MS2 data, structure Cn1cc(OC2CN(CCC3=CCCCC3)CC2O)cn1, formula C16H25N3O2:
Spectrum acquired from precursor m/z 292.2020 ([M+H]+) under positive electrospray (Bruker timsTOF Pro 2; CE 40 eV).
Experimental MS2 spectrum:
m/z          int (%)
67.056       3
79.055       2
80.051       2
81.071       6
82.066       90
98.061       26
99.068       19
100.077      3
109.102      15
111.056      6
125.072      4
138.129      6
178.160      3
196.109      100
